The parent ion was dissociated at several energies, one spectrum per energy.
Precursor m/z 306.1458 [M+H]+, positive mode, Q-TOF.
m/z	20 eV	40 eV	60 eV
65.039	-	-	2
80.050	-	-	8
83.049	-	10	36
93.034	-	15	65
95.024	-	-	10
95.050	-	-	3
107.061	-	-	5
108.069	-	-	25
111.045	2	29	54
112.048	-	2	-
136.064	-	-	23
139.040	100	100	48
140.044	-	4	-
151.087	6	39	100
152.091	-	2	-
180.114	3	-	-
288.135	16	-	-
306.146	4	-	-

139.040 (C7H7O3+) is most intense at low collision energy but is overtaken by 151.087 (C8H11N2O+) at high collision energy.
{"fragments": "288.135 C15H18N3O3+; 151.087 C8H11N2O+; 139.040 C7H7O3+; 136.064 C7H8N2O+; 111.045 C6H7O2+; 108.069 C6H8N2+; 93.034 C6H5O+; 83.049 C5H7O+", "formula": "C15H19N3O4", "smiles": "Cc1cc(CNC(=O)c2cc(C(C)(C)C)n[nH]2)oc1C(=O)O"}
